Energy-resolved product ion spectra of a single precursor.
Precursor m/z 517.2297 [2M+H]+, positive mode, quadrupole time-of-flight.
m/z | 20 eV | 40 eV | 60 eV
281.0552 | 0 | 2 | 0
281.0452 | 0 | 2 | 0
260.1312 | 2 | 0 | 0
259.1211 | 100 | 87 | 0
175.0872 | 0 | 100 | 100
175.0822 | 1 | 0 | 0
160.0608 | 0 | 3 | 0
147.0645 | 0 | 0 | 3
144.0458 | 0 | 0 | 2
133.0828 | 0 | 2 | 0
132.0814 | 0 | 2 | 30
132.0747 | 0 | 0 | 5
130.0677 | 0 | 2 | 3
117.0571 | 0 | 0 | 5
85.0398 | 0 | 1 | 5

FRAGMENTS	175.0872 C10H11N2O+; 132.0814 C9H10N+
FORMULA	C13H14N4O2
SMILES	Cc1noc(CNc2cccc3c2CCNC3=O)n1
